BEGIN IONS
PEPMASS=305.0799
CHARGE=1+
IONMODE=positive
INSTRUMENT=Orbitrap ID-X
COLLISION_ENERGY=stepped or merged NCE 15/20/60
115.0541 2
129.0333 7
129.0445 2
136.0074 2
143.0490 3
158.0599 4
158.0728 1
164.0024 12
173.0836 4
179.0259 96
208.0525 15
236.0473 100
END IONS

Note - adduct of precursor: [M+H]+. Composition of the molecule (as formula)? C14H13ClN4O2. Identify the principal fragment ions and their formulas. 236.0473 C12H11ClNO2+; 208.0525 C11H11ClNO+; 179.0259 C10H8ClO+; 164.0024 C9H5ClO+; 143.0490 C10H7O+. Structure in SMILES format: COc1ccc(-c2ccc(CNn3cnnc3)o2)cc1Cl.
